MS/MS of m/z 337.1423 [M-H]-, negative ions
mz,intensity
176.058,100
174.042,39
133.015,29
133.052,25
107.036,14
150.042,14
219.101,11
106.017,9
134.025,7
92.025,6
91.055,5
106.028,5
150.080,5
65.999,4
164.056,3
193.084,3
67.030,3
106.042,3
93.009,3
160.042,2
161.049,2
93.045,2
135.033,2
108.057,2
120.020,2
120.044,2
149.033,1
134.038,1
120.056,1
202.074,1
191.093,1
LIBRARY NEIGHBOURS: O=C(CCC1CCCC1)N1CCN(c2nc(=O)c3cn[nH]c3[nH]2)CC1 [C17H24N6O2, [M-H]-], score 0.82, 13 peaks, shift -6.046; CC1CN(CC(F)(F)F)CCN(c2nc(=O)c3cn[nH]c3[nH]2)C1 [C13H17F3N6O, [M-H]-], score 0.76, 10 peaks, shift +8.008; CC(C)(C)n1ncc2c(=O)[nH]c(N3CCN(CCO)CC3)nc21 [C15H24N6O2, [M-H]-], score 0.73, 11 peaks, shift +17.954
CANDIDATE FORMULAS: C10H23F4N4O2P (+0.3 ppm), C17H18N6O2 (+1.3 ppm), C17H26N2OS2 (+2.7 ppm), C16H23ClN4O2 (-4.1 ppm); 55 CHNOPSFCl formulas within 10 ppm
FORMULA: C17H18N6O2
SMILES: c1cccc(CC(=O)N2CCN(c3nc(=O)c4cn[nH]c4[nH]3)CC2)c1
INSTRUMENT: Bruker timsTOF Pro 2
COLLISION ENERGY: 60 eV
CCS: 189.9
